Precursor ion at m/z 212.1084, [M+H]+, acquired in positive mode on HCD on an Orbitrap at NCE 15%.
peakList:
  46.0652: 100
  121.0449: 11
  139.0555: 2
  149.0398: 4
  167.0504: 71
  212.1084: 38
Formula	C11H14FNO2
Smiles	CN(C)C(C)(C(=O)O)c1ccc(F)cc1
